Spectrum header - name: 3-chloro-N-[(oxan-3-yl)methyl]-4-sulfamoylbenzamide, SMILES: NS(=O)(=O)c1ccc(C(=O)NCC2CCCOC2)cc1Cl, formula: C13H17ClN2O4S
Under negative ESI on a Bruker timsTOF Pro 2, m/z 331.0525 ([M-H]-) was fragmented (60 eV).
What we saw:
	77.9657 [58] [NO2S-]
	89.0259 [2]
	90.0350 [100]
	115.0294 [4]
	125.0052 [5]
	126.0119 [37] [C6H5ClN-]
	152.9978 [3]
	181.0173 [5]
